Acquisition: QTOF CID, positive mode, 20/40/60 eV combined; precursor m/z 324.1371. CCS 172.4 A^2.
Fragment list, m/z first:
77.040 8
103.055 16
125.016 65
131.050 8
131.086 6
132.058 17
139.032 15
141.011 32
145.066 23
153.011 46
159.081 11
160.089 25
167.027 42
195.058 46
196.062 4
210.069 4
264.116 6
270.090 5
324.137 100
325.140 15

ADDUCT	[M+H]+
NEUTRAL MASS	323.1288
FORMULA	C17H22ClNO3
DIAGNOSTIC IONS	125.016 = chlorobenzyl, 77.040 = phenyl
SMILES	C(C(=O)O)C1CCCN1Cc1cc(Cl)ccc1OCC1CC1
